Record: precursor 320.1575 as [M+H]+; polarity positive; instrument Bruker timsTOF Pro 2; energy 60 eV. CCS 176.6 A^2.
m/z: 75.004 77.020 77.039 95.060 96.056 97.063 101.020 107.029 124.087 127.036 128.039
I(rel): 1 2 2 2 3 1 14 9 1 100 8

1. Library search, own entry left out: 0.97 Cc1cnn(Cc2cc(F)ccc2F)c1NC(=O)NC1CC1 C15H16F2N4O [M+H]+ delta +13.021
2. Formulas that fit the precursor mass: C17H19F2N3O (+1.9 ppm), C9H18FN9O3 (-4.5 ppm), C12H22FN5O2S (+7.5 ppm); 29 CHNOPSFCl formulas within 10 ppm
3. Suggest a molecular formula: C17H19F2N3O
4. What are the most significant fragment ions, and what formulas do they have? 127.036 C7H5F2+; 107.029 C7H4F+
5. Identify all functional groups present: tertiary amine, benzene ring, piperidine, aryl fluoride
6. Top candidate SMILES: Fc1cccc(CN2CCCC(c3noc(C4CC4)n3)C2)c1F
